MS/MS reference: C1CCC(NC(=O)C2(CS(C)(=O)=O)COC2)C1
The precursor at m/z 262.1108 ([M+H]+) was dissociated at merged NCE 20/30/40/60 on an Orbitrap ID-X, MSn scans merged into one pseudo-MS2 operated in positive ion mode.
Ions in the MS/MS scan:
M/Z | Relative | Ion
---: | ---: | ---:
41.0385 | 12.3 | C3H5+
44.9793 | 6.6 | CHS+
53.0385 | 22.8 | C4H5+
62.9898 | 64.3 | CH3OS+
69.0696 | 48.0 | C5H9+
71.0490 | 61.1 | C4H7O+
81.0002 | 16.7 | CH5O2S+
85.0281 | 7.0 | C4H5O2+
98.0962 | 100.0 | C6H12N+
133.0316 | 89.7 | C5H9O2S+
151.0422 | 11.0 | C5H11O3S+
262.1108 | 13.6 | C11H20NO4S+
